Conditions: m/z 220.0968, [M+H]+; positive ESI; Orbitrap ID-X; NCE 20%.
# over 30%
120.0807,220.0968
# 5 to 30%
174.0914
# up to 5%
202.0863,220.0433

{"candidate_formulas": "C12H13NO3 (-0.1 ppm), C10H15F2NS (+0.9 ppm), C7H14ClN5O (+3.8 ppm), C6H14N5O2P (+4.6 ppm)", "formula": "C12H13NO3", "fragments": "202.0863 C12H12NO2+; 174.0914 C11H12NO+; 120.0807 C8H10N+", "smiles": "Cc1ccccc1N1CC(C(=O)O)CC1=O"}
